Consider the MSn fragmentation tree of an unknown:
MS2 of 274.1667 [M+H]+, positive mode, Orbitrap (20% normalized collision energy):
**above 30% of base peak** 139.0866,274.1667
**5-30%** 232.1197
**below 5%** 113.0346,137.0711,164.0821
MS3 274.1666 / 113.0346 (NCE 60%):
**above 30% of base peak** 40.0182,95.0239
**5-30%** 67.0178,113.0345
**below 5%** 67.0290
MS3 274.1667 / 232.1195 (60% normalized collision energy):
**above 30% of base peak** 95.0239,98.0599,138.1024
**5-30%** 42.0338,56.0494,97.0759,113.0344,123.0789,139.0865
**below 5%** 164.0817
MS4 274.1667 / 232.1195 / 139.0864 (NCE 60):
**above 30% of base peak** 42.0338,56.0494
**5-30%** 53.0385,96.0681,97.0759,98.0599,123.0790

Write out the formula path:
C14H20N5O+, minus C3H6 gives C11H14N5O+, minus C4H3N3 gives C7H11N2O+
FORMULA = C14H19N5O
SMILES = CCc1cc(NC(=O)c2ccnn2C(C)C)nc(C)n1
